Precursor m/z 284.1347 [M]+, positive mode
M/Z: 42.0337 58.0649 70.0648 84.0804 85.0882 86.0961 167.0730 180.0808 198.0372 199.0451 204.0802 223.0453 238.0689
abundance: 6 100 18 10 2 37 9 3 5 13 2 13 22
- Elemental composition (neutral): C17H20N2S
- Ion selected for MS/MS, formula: C17H20N2S+
- Unsaturation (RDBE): 9
- Predicted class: Benzothiazines / Phenothiazines
- Substructures: tertiary amine, aniline nitrogen, benzene ring
- What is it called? promazine
- Can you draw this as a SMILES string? CN(C)CCCN1c2ccccc2Sc2ccccc21
- Instrument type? Orbitrap ID-X
- Which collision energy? 60% (normalized)
